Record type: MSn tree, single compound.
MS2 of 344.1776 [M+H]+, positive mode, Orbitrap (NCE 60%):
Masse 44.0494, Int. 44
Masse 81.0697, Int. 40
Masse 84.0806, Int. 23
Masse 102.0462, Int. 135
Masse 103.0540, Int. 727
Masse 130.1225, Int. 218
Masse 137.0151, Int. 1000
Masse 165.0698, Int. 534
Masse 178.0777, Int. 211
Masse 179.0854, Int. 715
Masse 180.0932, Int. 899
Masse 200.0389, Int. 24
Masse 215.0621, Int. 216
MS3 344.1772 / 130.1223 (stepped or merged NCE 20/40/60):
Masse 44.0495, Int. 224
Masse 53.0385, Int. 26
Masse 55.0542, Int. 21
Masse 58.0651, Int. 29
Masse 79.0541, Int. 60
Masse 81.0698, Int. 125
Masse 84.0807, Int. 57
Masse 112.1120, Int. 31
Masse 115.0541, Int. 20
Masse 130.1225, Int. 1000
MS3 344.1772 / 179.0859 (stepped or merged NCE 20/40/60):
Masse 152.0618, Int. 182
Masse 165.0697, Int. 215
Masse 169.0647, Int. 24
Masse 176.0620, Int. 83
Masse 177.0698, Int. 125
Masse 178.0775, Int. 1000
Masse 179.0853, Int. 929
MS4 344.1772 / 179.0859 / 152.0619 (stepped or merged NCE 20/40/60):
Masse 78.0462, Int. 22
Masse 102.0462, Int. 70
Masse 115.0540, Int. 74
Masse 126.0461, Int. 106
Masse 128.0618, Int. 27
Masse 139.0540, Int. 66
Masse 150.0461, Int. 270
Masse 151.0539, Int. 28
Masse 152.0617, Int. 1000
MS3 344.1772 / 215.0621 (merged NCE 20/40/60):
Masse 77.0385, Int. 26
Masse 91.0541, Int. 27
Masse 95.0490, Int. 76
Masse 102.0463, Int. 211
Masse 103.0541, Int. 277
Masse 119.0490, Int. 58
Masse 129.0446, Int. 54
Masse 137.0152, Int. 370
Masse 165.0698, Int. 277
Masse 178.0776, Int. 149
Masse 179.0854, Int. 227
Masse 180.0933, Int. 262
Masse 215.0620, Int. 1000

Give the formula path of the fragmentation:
C21H27ClNO+, minus C14H11Cl gives C7H16NO+
C21H27ClNO+, minus C7H16ClNO gives C14H11+, minus C2H3 gives C12H8+
C21H27ClNO+, minus C7H15NO gives C14H12Cl+
Formula: C21H26ClNO
Class: Diphenylmethanes
Smiles: CN1CCCC1CCOC(C)(c1ccccc1)c1ccc(Cl)cc1
Name: clemastine
